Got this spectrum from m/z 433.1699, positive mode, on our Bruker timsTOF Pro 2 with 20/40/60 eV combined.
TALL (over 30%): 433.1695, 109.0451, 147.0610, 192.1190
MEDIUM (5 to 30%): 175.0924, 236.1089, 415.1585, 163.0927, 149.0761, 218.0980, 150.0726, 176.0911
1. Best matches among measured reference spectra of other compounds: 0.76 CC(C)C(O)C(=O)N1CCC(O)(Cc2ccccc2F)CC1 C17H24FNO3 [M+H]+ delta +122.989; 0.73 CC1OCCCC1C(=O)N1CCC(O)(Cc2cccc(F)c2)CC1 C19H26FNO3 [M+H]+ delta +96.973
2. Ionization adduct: [M+H]+
3. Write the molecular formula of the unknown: C23H26ClFN2O3
4. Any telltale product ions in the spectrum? 109.0451 = fluorobenzyl
5. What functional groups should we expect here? alcohol, urea, benzene ring, piperidine, aryl fluoride, aryl chloride
6. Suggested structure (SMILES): c1cc(CC2(O)CCN(C(=O)NC3CCOC3c3ccc(Cl)cc3)CC2)ccc1F
